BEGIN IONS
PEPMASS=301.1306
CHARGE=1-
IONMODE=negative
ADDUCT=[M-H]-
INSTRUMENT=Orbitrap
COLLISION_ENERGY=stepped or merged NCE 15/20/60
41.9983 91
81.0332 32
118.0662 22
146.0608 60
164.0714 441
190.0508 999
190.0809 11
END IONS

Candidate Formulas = C15H18N4O3 (0.0 ppm), C15H26O2S2 (+1.5 ppm), C9H24Cl2N6O (-3.3 ppm); 16 CHNOPSFCl formulas within 5 ppm
Formula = C15H18N4O3
Fragments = 190.0508 C10H8NO3-; 164.0714 C9H10NO2-; 146.0608 C9H8NO-; 81.0332 C3H3N3-; 41.9983 CNO-
Smiles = CCn1ccc(NC(=O)Nc2cccc(CCC(=O)O)c2)n1
